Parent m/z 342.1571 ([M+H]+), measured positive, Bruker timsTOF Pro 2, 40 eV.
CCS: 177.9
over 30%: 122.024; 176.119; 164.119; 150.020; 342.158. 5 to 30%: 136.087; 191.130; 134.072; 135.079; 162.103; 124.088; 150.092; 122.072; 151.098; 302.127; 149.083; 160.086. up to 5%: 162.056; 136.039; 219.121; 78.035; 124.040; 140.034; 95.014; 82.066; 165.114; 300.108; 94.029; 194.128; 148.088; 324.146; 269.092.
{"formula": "C17H19N5O3", "smiles": "O=C(O)c1ccc(C(=O)N2CCCC(c3nncn3C3CC3)C2)nc1"}
